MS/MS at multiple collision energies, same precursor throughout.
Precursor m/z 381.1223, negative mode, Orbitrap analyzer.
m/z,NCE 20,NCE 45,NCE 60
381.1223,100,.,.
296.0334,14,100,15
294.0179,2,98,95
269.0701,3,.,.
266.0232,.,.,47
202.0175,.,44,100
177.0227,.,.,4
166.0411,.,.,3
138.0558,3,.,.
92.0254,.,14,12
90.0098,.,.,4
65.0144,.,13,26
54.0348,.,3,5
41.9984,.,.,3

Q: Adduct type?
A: [M-H]-
Q: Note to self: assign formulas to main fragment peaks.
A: 296.0334 C14H7ClN5O-, 294.0179 C14H5ClN5O-, 266.0232 C13H5ClN5-, 92.0254 C4H2N3-
Q: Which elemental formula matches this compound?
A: C19H19ClN6O
Q: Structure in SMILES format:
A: N#Cc1ncc(Nc2cc3cccc(Cl)c3cn2)nc1OC(C)CN(C)C
